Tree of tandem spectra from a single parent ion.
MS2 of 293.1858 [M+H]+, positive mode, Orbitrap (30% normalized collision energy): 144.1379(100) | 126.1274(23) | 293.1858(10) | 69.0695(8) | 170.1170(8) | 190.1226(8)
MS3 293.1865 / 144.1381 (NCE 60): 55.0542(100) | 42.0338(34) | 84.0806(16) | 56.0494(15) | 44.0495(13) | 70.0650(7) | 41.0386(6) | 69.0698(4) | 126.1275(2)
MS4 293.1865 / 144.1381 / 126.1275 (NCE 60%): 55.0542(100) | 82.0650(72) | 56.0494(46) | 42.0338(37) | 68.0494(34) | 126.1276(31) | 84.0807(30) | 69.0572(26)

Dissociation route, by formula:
C16H25N2O3+, minus C8H7NO2 gives C8H18NO+, minus H2O gives C8H16N+
FORMULA: C16H24N2O3
SMILES: CCC1(CO)CCN(C(=O)Nc2cccc(OC)c2)CC1
